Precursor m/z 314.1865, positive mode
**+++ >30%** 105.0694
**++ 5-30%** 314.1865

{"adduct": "[M+H]+", "formula": "C18H23N3O2", "fragments": "105.0694 C8H9+", "smiles": "Cc1ccccc1Cn1nc(C)c(NC(=O)C2CCCO2)c1C", "instrument": "Orbitrap ID-X", "collision_energy": "30% (normalized)"}
